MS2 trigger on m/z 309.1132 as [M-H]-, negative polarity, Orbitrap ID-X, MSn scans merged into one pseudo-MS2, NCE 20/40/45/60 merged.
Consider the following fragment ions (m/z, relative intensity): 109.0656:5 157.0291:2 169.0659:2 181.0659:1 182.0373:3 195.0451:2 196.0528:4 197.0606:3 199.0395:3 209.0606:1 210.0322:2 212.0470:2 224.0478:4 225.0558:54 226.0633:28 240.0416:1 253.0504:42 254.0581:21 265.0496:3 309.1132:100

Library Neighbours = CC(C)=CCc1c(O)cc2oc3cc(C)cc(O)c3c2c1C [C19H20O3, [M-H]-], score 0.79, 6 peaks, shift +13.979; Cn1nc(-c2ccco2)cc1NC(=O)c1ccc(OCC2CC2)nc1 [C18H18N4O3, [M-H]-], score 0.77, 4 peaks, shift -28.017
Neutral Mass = 310.1205
Formula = C19H18O4
Neutral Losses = C4H8 (butene) to 253.0504
Class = Phenylpropanoids and polyketides > 2-arylbenzofuran flavonoids
Np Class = Shikimates and Phenylpropanoids > Isoflavonoids > 2-arylbenzofurans
Groups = phenol; benzene ring; furan; prenyl
Smiles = CC(C)=CCc1c(O)cc(-c2cc3ccc(O)cc3o2)cc1O
Name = Moracin C
